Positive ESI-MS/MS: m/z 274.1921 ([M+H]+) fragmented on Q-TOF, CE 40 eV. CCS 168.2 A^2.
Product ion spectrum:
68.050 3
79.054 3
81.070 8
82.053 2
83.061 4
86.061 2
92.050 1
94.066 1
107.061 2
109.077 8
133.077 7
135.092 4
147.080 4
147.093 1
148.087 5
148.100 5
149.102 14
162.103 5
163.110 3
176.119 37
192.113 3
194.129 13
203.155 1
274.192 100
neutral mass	273.1841
precursor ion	C16H24N3O+
fragments	194.129 C10H16N3O+, 176.119 C10H14N3+, 148.087 C8H10N3+, 133.077 C8H9N2+, 81.070 C6H9+
formula	C16H23N3O
rdbe	7
groups	aniline nitrogen, morpholine, pyrimidine
name	9-(2-cyclopropyl-6-methylpyrimidin-4-yl)-6-oxa-9-azaspiro[4.5]decane
smiles	Cc1cc(N2CCOC3(CCCC3)C2)nc(C2CC2)n1
